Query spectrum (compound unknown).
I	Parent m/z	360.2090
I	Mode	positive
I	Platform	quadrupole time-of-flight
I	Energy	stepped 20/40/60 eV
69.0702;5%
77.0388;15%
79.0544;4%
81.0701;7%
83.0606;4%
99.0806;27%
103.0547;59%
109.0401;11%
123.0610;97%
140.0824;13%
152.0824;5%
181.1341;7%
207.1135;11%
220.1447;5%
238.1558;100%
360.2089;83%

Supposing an [M+H]+ ion, M works out to 360.2090 - 1.0073 = 359.2017 Da.
Taking C20H26FN3O2 from the 42 candidates at 10 ppm (+2.3 ppm error, RDBE 9).
Reading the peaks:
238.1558 C12H20N3O2+, loss of C8H7F
207.1135 C11H15N2O2+, loss of C9H12FN
181.1341 C10H17N2O+, loss of C10H10FNO
123.0610 C8H8F+, loss of C12H19N3O2
109.0401 C5H5N2O+, loss of C15H22FNO
103.0547 C8H7+, loss of C12H20FN3O2
99.0806 C6H11O+, loss of C14H16FN3O
81.0701 C6H9+, loss of C14H18FN3O2
77.0388 C6H5+, loss of C14H22FN3O2; phenyl
Substructures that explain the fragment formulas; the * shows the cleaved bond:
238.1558 *N(C)C(=O)c1cnn(CC2CCOCC2)c1C
207.1135 *C(=O)c1cnn(CC2CCOCC2)c1C
181.1341 *c1cnn(CC2CCOCC2)c1C
123.0610 *C(C)c1ccccc1F
Identified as Cc1c(C(=O)N(C)C(C)c2ccccc2F)cnn1CC1CCOCC1 (molecular formula C20H26FN3O2).
